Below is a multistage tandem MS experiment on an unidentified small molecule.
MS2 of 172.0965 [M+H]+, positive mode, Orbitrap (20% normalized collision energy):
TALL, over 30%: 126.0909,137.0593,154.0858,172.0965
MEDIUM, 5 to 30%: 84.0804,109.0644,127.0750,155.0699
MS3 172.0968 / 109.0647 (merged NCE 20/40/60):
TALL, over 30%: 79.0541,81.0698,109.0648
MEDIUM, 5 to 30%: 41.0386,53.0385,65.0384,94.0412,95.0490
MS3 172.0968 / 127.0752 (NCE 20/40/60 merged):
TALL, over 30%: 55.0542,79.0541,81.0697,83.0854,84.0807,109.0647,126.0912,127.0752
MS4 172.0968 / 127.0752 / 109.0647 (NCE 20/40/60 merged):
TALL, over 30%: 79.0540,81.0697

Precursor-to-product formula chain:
C8H14NO3+, minus CH5NO2 gives C7H9O+
C8H14NO3+, minus CH3NO gives C7H11O2+, minus H2O gives C7H9O+
formula	C8H13NO3
smiles	CC1(CCC(=O)O)CCC(=O)N1
